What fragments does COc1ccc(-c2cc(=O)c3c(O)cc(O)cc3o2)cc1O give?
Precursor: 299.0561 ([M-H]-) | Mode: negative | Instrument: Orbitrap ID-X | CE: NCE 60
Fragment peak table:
n	m/z	intensidad	asignación
1	63.0236	60	C5H3-
2	65.0029	24
3	83.0135	37
4	107.0135	62	C6H3O2-
5	133.0292	18	C8H5O2-
6	134.0371	20	C8H6O2-
7	148.0162	8	C8H4O3-
8	149.9956	8
9	151.0034	45	C7H3O4-
10	169.0137	10
11	183.0447	12
12	199.0394	10
13	200.0473	10
14	211.0395	21
15	227.0344	41
16	239.0343	8	C14H7O4-
17	255.0293	24	C14H7O5-
18	256.0369	32	C14H8O5-
19	283.0237	9	C15H7O6-
20	284.0318	100	C15H8O6-
